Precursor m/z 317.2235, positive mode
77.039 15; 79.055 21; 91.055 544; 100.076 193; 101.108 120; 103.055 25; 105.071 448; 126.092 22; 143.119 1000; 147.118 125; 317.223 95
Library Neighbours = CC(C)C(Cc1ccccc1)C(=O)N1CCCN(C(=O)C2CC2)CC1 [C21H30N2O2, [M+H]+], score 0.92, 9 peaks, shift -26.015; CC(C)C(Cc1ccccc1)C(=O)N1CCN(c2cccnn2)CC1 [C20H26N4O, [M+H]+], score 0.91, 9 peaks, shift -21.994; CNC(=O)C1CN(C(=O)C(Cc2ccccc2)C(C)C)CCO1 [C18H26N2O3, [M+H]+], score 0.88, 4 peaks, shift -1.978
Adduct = [M+H]+
Candidate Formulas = C16H29FN2O3 (0.0 ppm), C19H28N2O2 (+3.6 ppm), C9H26F2N8O2 (+4.9 ppm); 13 CHNOPSFCl formulas within 10 ppm
Formula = C19H28N2O2
Diagnostic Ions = 91.055 = benzyl/tropylium
Name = 1-(4-acetyl-1,4-diazepan-1-yl)-3-methyl-2-phenylpentan-1-one
Smiles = CCC(C)C(C(=O)N1CCCN(C(C)=O)CC1)c1ccccc1
Instrument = Bruker timsTOF Pro 2
Collision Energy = stepped 20/40/60 eV
Ccs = 171.4
